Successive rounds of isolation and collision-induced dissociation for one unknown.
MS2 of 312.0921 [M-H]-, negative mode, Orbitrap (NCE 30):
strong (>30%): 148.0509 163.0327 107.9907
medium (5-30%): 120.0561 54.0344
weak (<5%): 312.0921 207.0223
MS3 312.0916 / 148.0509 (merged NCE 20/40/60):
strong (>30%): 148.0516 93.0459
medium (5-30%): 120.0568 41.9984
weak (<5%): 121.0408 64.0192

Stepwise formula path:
C15H14N5OS-, minus C8H8N2S gives C7H6N3O-
Q: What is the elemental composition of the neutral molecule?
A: C15H15N5OS
Q: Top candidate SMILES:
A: Cc1cc(CNC(=O)c2cc(-c3cccs3)nn2C)ncn1
